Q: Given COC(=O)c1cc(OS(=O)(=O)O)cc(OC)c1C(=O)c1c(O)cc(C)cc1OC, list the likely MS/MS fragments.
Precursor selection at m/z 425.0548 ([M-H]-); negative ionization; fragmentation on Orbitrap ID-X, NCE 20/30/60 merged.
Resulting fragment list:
122.037; 8% / 138.032; 5% / 166.027; 50% / 181.050; 100% / 254.057; 3% / 313.070; 22% / 345.096; 20% / 425.053; 22%
